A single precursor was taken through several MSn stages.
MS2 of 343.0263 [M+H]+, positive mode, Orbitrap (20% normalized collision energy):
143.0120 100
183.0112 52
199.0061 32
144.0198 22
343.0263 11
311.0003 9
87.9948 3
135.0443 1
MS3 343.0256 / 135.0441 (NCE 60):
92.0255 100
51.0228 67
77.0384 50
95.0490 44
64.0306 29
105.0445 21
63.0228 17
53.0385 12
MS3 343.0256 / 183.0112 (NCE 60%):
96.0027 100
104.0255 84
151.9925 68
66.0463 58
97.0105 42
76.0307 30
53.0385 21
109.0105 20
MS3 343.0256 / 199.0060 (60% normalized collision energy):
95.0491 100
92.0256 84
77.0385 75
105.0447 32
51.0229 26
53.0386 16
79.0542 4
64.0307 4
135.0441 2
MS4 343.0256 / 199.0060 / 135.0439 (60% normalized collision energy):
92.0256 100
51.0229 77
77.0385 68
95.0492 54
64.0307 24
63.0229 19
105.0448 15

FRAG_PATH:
C12H12ClN4O4S+, minus C4H5ClN4O2S gives C8H7O2+
C12H12ClN4O4S+, minus C4H5ClN4O gives C8H7O3S+
C12H12ClN4O4S+, minus C4H5ClN4 gives C8H7O4S+, minus O2S gives C8H7O2+
Which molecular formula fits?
C12H11ClN4O4S
Annotation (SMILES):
COC(=O)c1ccccc1S(=O)(=O)NNc1ccc(Cl)nn1
